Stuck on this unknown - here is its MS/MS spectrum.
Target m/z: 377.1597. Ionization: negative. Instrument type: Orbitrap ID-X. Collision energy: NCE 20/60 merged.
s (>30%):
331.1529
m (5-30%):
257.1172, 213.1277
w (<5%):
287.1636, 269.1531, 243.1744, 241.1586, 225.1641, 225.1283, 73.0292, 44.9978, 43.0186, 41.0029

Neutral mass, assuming [M+HCOO]-: 377.1597 - 44.9982 = 332.1615 Da.
Considering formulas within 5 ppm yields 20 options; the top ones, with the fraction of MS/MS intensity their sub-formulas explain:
C13H25N4O4P +0.5 ppm, 100%
C9H22F2N6O5 -1.4 ppm, 100%
C20H25FOS +1.5 ppm, 100%
C12H21FN6O4 +2.0 ppm, 100%
C19H24O5 -2.6 ppm, 100%
Fragment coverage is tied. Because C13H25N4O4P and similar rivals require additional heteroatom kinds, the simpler C19H24O5 is chosen (-2.6 ppm; RDBE 8).
Fragment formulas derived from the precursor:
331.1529 C19H23O5-, loss of formic acid from the adduct (CH2O2)
257.1172 C16H17O3-, loss of C4H8O4
213.1277 C15H17O-, loss of C5H8O6
73.0292 C3H5O2-, loss of C17H20O5
44.9978 CHO2-, loss of C19H24O5
Superclass/class: Prenol lipids / Diterpenoids
Documented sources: Pisum sativum, Pinus sylvestris, Pinus attenuata, Gibberella fujikuroi and others
Best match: Gibberellin A4 (C19H24O5), SMILES C12CCC3CC1(CC3=C)C(C(=O)O)C1C23CCC(O)C1(C)C(=O)O3
